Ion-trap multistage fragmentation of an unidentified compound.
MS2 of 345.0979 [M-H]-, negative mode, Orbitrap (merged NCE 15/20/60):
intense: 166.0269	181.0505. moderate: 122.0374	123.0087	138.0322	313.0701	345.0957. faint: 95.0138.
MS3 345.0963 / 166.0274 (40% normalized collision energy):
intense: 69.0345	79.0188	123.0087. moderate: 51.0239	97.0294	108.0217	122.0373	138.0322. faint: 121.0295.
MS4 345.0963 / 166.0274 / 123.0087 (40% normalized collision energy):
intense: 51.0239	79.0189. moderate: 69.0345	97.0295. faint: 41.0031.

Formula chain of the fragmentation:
C18H17O7-, minus C10H11O3 gives C8H6O4-, minus C2H3O gives C6H3O3-
Identify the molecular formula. C18H18O7. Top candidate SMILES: COC(=O)c1cc(O)cc(OC)c1C(=O)c1c(O)cc(C)cc1OC. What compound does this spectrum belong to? Monomethylsulochrin.
